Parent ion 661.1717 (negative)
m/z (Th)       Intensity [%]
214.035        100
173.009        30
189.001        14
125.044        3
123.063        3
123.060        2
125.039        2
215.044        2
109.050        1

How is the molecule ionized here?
[2M-H]-
Top-ranked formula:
C14H18FNO5S
Fragment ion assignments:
214.035 C9H9FNO2S-
Annotation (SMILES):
Cc1ccc(S(=O)(=O)N2CC(C)(C)OCC2C(=O)O)cc1F
Instrument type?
Bruker timsTOF Pro 2
Energy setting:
60 eV
Collision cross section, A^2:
235.0
